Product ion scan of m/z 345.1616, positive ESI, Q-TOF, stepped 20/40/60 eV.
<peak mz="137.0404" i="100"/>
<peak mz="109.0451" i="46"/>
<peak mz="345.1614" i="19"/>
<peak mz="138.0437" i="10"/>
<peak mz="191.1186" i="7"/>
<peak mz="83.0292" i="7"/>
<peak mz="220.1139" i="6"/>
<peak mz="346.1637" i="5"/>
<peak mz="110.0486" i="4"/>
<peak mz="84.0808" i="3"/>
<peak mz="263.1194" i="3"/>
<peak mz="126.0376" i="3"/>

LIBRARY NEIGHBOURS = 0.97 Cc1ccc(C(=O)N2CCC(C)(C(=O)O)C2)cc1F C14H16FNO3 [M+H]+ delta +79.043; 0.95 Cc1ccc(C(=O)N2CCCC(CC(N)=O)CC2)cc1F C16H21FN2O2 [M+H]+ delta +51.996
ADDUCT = [M+H]+
NEUTRAL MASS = 344.1536
CANDIDATE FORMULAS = C19H21FN2O3 (+2.0 ppm), C15H20N8S (+3.4 ppm), C13H22FN6O2P (+5.0 ppm), C15H30Cl2O4 (+6.4 ppm); 64 CHNOPSFCl formulas within 10 ppm
FORMULA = C19H21FN2O3
SMILES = Cc1ccc(C(=O)NC2CCN(C(=O)c3ccc(F)c(C)c3)CC2)o1
